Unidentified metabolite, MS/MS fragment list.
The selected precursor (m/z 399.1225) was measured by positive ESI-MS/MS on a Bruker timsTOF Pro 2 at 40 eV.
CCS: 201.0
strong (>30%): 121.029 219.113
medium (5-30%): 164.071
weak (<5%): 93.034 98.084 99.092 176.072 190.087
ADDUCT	[M+H]+
FORMULA	C20H19ClN4O3
SMILES	O=C(c1cccc(O)c1)N1CCN(Cc2nnc(-c3ccccc3Cl)o2)CC1
